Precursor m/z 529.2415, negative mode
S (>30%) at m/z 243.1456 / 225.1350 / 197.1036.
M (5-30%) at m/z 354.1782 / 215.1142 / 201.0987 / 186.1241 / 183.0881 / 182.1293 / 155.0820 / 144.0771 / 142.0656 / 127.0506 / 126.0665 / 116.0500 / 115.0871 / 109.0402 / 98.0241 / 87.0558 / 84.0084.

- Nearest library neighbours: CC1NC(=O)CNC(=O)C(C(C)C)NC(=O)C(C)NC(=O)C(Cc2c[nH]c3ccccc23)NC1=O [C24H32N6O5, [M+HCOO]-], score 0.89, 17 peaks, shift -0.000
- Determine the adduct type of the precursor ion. [M+HCOO]-
- What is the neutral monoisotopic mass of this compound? 484.2434
- Possible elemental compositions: C24H32N6O5 (-0.2 ppm), C23H38FN4O2PS (-0.9 ppm), C22H31F3N6O3 (+4.8 ppm); 95 CHNOPSFCl formulas within 5 ppm
- What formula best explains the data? C24H32N6O5
- Note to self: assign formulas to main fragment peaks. 354.1782 C15H24N5O5-, 116.0500 C8H6N-
- RDBE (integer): 12
- Compound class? Organic acids and derivatives / Carboxylic acids and derivatives
- Pathway, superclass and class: Amino acids and Peptides / Oligopeptides / Cyclic peptides
- Identify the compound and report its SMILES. CC1NC(=O)C(Cc2c[nH]c3ccccc23)NC(=O)C(C)NC(=O)C(C(C)C)NC(=O)CNC1=O
- Which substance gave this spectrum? Segetalin b
- Where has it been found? Gypsophila vaccaria
- Instrument: Orbitrap ID-X
- CE: NCE 60
